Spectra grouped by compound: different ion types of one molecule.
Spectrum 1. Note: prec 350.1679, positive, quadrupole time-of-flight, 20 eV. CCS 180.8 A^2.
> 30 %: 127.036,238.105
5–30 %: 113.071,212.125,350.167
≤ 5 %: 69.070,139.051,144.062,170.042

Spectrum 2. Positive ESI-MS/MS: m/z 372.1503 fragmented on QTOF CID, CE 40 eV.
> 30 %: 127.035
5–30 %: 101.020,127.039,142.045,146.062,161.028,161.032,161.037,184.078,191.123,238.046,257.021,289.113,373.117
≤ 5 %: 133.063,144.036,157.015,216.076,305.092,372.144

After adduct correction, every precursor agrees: 349.1606 from 350.1679 as [M+H]+, 349.1611 from 372.1503 as [M+Na]+.
Candidate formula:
C18H21F2N3O2
Which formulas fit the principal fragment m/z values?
from the [M+H]+ precursor, 238.105 C13H14F2NO+; 212.125 C12H16F2N+; 139.051 C6H7N2O2+; 127.036 C7H5F2+; 113.071 C5H9N2O+
Inferred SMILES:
Cc1cc(CNC(=O)N(Cc2cc(F)ccc2F)C2CCCC2)no1
Can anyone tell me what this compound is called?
1-cyclopentyl-1-[(2,5-difluorophenyl)methyl]-3-[(5-methyl-1,2-oxazol-3-yl)methyl]urea
